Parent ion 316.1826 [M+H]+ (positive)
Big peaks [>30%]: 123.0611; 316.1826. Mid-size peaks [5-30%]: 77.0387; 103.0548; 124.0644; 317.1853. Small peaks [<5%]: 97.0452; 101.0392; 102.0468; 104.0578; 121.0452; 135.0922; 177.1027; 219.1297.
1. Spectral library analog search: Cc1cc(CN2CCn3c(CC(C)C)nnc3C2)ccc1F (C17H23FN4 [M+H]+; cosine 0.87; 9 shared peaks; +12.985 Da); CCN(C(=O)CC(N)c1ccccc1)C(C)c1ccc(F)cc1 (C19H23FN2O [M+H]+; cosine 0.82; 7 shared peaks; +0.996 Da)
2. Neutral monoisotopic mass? 315.1747
3. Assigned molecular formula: C18H22FN3O
4. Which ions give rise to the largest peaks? 219.1297 C13H16FN2+, 123.0611 C8H8F+, 97.0452 C6H6F+, 77.0387 C6H5+
5. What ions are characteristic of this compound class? 77.0387 = phenyl
6. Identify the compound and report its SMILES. Cc1ccc(F)c(Cn2nc(C)c(C3CCCC(=O)N3)c2C)c1
7. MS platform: Bruker timsTOF Pro 2
8. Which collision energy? 20/40/60 eV combined
9. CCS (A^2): 179.6
